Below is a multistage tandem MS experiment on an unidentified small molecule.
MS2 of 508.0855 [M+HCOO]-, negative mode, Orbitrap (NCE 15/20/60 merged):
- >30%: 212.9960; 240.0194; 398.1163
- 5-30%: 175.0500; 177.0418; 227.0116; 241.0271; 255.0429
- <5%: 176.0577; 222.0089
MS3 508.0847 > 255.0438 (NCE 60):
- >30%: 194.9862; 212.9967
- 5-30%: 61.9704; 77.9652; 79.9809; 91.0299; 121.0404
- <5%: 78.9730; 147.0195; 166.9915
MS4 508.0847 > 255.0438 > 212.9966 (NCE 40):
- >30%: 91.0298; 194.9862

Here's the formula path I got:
C21H22N3O8S2- -(C11H11NO4S)-> C10H11N2O4S- -(C3H6)-> C7H5N2O4S-
FORMULA: C20H21N3O6S2
CLASS: Sulfanilides
SMILES: COc1ccc(N2C(=O)CCS2(=O)=O)cc1S(=O)(=O)NCCc1c[nH]c2ccccc12
